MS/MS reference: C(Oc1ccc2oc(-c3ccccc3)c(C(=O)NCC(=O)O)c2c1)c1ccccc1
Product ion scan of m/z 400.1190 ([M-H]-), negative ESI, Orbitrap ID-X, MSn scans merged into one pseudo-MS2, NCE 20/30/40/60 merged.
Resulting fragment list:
small (up to 5%) at m/z 100.0032, 121.0289, 209.0597, 220.0758, 221.0598, 356.1269.
medium (5 to 30%) at m/z 238.0623, 264.0652, 400.1165.
large (over 30%) at m/z 41.9982, 208.0517, 265.0728.
